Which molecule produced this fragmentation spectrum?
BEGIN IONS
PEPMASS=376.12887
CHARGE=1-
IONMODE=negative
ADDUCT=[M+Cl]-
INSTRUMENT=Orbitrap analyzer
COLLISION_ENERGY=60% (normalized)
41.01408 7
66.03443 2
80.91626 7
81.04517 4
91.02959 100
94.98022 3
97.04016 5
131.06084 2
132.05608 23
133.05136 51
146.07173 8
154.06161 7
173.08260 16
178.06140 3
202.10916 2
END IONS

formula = C16H19N7O2
smiles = C1(Nc2ncnn3cccc23)CCN(c2cc(=O)n(C)c(=O)n2C)C1
